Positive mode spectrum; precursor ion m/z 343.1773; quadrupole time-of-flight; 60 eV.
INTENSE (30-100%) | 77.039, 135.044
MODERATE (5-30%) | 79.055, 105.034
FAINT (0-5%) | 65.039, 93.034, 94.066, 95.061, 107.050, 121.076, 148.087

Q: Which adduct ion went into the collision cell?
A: [M+H]+
Q: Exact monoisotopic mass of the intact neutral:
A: 342.1692
Q: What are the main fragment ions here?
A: 135.044 C8H7O2+, 105.034 C7H5O+, 79.055 C6H7+, 77.039 C6H5+
Q: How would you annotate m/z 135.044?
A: C8H7O2+
Q: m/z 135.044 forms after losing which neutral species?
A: C10H16N4O
Q: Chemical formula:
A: C18H22N4O3
Q: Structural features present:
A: amide, tertiary amine, benzene ring, pyrrolidine, pyrazole
Q: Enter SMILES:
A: CNC(=O)C1CN(Cc2cccc3c2OCO3)CC1c1cnn(C)c1
